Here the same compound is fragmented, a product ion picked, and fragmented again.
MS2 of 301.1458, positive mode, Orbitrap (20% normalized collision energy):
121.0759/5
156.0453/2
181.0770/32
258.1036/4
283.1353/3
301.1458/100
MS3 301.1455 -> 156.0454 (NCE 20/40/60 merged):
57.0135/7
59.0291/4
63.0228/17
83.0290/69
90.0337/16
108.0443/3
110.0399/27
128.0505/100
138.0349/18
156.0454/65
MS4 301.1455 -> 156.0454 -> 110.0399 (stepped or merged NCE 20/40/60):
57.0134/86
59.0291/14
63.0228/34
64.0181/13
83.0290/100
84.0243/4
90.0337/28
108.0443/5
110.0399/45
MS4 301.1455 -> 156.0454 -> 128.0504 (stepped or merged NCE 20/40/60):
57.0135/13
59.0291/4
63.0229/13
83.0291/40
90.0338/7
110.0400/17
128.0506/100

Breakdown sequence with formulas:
C16H18FN4O+ -(C6H12FN3)-> C10H6NO+ -(CO)-> C9H6N+
Q: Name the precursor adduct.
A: [M+H]+
Q: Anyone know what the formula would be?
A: C16H17FN4O
Q: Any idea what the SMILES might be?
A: Cc1nc(C(=O)N2CCN(c3ccccn3)CC2)ccc1F
